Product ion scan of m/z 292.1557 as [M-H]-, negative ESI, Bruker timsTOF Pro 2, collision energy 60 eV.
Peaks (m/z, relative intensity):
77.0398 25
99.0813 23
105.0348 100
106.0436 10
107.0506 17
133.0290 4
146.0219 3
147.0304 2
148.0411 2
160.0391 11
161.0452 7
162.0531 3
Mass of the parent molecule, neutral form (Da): 293.1627
Precursor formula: C16H22NO4-
Peak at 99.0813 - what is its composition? C6H11O-
Going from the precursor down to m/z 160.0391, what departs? C7H16O2
Give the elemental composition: C16H23NO4
Sum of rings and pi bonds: 6
What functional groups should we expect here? amide, alcohol, benzene ring
Resolved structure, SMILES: CCC(CC)(CO)CNC(=O)c1ccc2c(c1)COCO2
